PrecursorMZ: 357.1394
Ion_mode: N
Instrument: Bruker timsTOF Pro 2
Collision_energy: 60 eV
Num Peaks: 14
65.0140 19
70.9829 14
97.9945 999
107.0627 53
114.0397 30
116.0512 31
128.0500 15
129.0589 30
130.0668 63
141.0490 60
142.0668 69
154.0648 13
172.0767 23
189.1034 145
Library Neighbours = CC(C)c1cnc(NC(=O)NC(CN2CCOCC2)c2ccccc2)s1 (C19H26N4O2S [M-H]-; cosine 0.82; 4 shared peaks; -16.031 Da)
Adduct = [M-H]-
Neutral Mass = 358.1463
Formula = C18H22N4O2S
Fragments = 189.1034 C11H13N2O-, 142.0668 C10H8N-, 97.9945 C3H2N2S-
Smiles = CCCc1cnc(NC(=O)NC(CO)Cc2c[nH]c3ccccc23)s1
